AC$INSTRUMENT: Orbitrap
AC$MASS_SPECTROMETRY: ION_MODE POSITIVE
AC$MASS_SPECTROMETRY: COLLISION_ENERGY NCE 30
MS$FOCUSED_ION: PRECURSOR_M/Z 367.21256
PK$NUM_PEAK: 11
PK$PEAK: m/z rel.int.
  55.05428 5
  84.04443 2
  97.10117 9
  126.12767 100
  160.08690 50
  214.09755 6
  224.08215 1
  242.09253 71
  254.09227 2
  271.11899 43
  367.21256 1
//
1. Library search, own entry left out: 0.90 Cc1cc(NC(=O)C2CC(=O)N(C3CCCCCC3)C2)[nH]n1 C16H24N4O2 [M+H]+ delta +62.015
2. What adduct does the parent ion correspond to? [M+H]+
3. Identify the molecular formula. C21H26N4O2
4. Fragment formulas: 242.09253 C13H12N3O2+, 160.08690 C9H10N3+, 126.12767 C8H16N+
5. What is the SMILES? CC1CCC(N2CC(C(=O)Nc3cn[nH]c3-c3ccccc3)CC2=O)CC1
